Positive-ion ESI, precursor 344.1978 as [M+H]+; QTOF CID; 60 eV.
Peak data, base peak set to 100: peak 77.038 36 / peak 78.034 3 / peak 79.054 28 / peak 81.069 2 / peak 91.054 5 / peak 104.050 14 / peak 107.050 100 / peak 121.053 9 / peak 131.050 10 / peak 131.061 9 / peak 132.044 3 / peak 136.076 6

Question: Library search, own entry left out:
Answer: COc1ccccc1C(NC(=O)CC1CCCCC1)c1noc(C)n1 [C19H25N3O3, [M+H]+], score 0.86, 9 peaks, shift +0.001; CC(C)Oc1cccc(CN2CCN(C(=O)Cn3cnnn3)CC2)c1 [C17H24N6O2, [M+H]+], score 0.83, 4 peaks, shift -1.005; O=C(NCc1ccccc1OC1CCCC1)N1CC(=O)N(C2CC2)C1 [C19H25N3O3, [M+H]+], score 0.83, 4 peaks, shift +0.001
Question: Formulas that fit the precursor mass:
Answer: C16H32ClF2NS (-2.0 ppm), C19H25N3O3 (+2.7 ppm), C16H26F5NO (-8.5 ppm); 40 CHNOPSFCl formulas within 10 ppm
Question: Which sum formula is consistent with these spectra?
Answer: C19H25N3O3
Question: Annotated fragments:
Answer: 136.076 C8H10NO+, 132.044 C8H6NO+, 107.050 C7H7O+, 104.050 C7H6N+, 91.054 C7H7+, 79.054 C6H7+, 77.038 C6H5+
Question: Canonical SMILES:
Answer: COc1ccccc1C(NC(=O)CCC1CCCC1)c1noc(C)n1
